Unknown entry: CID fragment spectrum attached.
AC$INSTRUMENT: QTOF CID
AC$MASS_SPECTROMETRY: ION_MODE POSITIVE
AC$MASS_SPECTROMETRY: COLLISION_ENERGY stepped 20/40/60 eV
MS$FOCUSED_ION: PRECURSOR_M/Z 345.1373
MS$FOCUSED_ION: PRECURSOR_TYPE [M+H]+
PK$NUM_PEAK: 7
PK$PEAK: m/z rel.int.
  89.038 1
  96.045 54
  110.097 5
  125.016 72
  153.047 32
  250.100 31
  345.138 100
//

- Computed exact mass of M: 344.1292
- Annotated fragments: 250.100 C14H17ClNO+; 153.047 C9H10Cl+; 125.016 C7H6Cl+; 110.097 C7H12N+; 96.045 C5H6NO+
- Any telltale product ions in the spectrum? 125.016 = chlorobenzyl
- What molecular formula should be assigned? C19H21ClN2O2
- Calculate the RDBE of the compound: 10
- What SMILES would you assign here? CC(C)(C(=O)N1CCC(Oc2cccnc2)C1)c1ccccc1Cl
